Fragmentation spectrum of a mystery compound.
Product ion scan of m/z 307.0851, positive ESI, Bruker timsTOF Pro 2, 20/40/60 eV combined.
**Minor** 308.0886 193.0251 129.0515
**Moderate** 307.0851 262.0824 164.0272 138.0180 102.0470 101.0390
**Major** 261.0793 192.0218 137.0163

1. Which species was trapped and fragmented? [M+H]+
2. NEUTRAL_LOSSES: CH2O2 (formic acid (or H2O + CO)) to 261.0793
3. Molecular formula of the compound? C15H15ClN2O3
4. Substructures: carboxylic acid; tertiary amine; benzene ring; pyrrolidine; aryl chloride
5. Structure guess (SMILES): O=C(O)C1CCCN1Cc1coc(-c2cccc(Cl)c2)n1
